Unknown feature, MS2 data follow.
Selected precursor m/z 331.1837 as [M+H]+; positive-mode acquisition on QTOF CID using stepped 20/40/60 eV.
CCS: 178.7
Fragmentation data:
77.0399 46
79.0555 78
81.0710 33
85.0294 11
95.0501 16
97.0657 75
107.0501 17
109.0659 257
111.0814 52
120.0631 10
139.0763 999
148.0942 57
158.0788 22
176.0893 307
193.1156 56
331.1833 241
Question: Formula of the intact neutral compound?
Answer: C16H24F2N2O3
Question: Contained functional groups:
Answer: amide, methoxy, tertiary amine, piperidine, furan
Question: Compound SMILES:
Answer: COCC(NC(=O)C1CCN(CC(F)F)CC1)c1ccc(C)o1
